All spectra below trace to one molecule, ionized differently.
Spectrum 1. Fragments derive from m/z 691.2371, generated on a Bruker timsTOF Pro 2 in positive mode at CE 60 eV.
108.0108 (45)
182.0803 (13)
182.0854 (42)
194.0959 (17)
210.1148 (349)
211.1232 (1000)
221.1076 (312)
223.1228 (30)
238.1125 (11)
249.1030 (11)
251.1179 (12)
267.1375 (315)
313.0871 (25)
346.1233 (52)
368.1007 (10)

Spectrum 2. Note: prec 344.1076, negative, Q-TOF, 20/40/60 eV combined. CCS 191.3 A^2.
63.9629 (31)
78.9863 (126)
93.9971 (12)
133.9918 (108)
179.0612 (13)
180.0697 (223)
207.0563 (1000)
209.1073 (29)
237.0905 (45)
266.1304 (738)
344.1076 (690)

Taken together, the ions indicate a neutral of 345.1149 from 691.2371 as [2M+H]+; 345.1149 from 344.1076 as [M-H]-.
FORMULA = C17H19N3O3S
FRAGMENTS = from the [M-H]- precursor, 266.1304 C16H16N3O-; 207.0563 C13H7N2O-; 133.9918 C3H4NO3S-; 78.9863 CH3O2S-; 63.9629 O2S-
SMILES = CCn1c2ccccc2c2cc(NC(=O)CNS(C)(=O)=O)ccc21
NAME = N-(9-ethyl-9H-carbazol-3-yl)-2-methanesulfonamidoacetamide
